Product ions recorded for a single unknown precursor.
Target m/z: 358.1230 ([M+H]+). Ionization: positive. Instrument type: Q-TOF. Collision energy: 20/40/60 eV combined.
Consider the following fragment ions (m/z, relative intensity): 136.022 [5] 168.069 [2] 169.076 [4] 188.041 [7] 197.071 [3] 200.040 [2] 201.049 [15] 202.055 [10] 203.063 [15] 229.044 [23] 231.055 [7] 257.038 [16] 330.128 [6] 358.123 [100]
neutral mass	357.1147
precursor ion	C18H20N3O3S+
formula	C18H19N3O3S
rdbe	11
smiles	C1COCC1CNC(=O)c1sc2nc(-c3ccco3)nc(C)c2c1C
